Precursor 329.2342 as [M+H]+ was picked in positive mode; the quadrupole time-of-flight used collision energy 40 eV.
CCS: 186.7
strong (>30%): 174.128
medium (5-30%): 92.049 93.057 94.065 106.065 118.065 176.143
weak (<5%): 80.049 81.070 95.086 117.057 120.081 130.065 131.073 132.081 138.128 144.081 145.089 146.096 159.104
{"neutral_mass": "328.2263", "precursor_ion": "C19H29N4O+", "fragments": "174.128 C12H16N+, 106.065 C7H8N+, 94.065 C6H8N+, 93.057 C6H7N+, 92.049 C6H6N+", "formula": "C19H28N4O", "rdbe": "8", "groups": "secondary amine, pyridine", "smiles": "CCCc1noc(C(C)NC(c2cccnc2)C2CCCCC2)n1"}
